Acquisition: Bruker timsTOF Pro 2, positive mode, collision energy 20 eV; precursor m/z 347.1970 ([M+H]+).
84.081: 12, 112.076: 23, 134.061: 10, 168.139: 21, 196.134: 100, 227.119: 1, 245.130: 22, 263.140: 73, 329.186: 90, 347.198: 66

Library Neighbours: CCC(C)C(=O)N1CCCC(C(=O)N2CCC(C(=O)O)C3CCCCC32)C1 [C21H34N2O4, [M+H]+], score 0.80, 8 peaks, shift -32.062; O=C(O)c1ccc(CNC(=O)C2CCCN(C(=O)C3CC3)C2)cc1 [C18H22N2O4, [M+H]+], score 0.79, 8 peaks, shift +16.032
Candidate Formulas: C19H26N2O4 (+1.3 ppm), C17H28F2N2OS (+2.0 ppm), C17H31FN2S2 (-4.5 ppm); 39 CHNOPSFCl formulas within 10 ppm
Formula: C19H26N2O4
Smiles: CCC(C)C(=O)N1CCCC(C(=O)Nc2cc(C(=O)O)ccc2C)C1
